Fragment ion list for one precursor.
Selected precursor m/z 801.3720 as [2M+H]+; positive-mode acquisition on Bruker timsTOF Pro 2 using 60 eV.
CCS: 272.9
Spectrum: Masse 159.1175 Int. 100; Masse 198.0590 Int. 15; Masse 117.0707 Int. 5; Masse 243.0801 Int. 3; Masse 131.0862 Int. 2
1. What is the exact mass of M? 400.1821
2. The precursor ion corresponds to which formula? C44H57N4O6S2+
3. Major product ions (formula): 243.0801 C10H15N2O3S+, 198.0590 C9H12NO2S+, 159.1175 C12H15+, 117.0707 C9H9+
4. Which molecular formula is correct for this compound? C22H28N2O3S
5. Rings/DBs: 10
6. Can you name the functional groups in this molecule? amide; sulfone; aniline nitrogen; benzene ring
7. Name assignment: 2-[(5-methanesulfonyl-2-methylphenyl)amino]-N-[1-(5,6,7,8-tetrahydronaphthalen-2-yl)ethyl]acetamide
8. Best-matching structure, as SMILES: Cc1ccc(S(C)(=O)=O)cc1NCC(=O)NC(C)c1ccc2c(c1)CCCC2
